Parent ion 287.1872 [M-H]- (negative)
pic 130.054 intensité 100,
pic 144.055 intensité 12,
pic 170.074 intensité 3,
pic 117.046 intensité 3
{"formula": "C16H24N4O", "fragments": "170.074 C10H8N3-, 144.055 C8H6N3-, 130.054 C8H6N2-", "smiles": "COCCN1CCC(NCc2ccc3nc[nH]c3c2)CC1", "name": "N-[(1H-1,3-benzodiazol-5-yl)methyl]-1-(2-methoxyethyl)piperidin-4-amine", "instrument": "Bruker timsTOF Pro 2", "collision_energy": "60 eV", "ccs": "181.2"}
